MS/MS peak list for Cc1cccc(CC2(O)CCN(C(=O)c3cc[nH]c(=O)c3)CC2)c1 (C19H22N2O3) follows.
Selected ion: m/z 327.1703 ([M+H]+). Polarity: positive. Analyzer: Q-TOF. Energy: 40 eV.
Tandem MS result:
79.055 / 3, 94.029 / 31, 96.045 / 11, 105.071 / 18, 122.024 / 100, 124.040 / 3, 128.062 / 8, 129.070 / 7, 139.051 / 7, 142.078 / 6, 143.086 / 35, 151.051 / 10, 156.094 / 10, 163.051 / 7, 171.118 / 11, 309.161 / 3
